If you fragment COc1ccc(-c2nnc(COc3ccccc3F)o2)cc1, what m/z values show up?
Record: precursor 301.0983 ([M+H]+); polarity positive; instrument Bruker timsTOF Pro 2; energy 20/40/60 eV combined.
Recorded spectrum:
77.0391;127(C6H5+)  92.0261;54(C6H4O+)  105.0449;21  107.0496;83(C7H7O+)  133.0416;44  133.0651;170  135.0445;1000  189.0664;95(C10H9N2O2+)  190.0743;767  301.0992;137(C16H14FN2O3+)
Collision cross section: 169.8
